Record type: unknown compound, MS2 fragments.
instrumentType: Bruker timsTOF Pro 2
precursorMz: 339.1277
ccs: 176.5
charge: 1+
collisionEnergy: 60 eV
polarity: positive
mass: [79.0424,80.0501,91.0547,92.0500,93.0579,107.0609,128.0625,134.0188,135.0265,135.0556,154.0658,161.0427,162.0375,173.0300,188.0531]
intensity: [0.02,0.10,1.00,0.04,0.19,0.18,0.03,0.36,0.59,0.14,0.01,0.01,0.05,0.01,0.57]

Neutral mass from [M+H]+: 339.1277 - 1.0073 = 338.1204 Da.
Accurate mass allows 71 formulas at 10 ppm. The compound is C18H18N4OS (+0.9 ppm, 12 rings plus double bonds).
Here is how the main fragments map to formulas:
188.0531 C11H10NS+, loss of C7H9N3O
162.0375 C9H8NS+, loss of C9H11N3O
135.0556 C7H7N2O+, loss of C11H12N2S
107.0609 C6H7N2+, loss of C12H12N2OS
93.0579 C6H7N+, loss of C12H12N3OS
92.0500 C6H6N+, loss of C12H13N3OS
80.0501 C5H6N+, loss of C13H13N3OS
Output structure CC(NC(=O)NCc1ccncc1)c1nc(-c2ccccc2)cs1, formula C18H18N4OS.
